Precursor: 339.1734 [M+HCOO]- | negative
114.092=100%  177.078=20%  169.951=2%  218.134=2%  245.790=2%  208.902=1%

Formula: C16H23FN2O2. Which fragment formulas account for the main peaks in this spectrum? 114.092 C6H12NO-. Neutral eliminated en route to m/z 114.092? C11H12FNO3. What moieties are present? alcohol; urea; benzene ring; aryl fluoride. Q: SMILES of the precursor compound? O=C(NCCCc1cccc(F)c1)NCC1CCCC1O. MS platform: Bruker timsTOF Pro 2. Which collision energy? 40 eV. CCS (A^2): 194.4.
